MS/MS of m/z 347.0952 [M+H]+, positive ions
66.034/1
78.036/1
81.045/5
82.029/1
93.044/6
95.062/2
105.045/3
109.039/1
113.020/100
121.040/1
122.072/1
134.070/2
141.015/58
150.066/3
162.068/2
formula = C16H12F2N4O3
rdbe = 12
smiles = Cc1noc2ncc(NC(=O)CNC(=O)c3cc(F)cc(F)c3)cc12
instrument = Bruker timsTOF Pro 2
collision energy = 60 eV
ccs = 183.9
